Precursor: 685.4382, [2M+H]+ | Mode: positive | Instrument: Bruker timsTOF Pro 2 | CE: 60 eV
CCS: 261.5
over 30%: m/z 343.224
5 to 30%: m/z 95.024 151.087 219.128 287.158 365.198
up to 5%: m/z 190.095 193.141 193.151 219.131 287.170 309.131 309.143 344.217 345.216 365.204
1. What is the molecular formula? C18H26N6O
2. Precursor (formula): C36H53N12O2+
3. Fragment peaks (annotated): 343.224 C18H27N6O+; 151.087 C8H11N2O+; 95.024 C4H3N2O+
4. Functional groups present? amide; piperidine; pyrazole
5. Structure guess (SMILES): CC(C)(C)n1cc(C(=O)N2CCCC(c3nnc4n3CCC4)C2)cn1
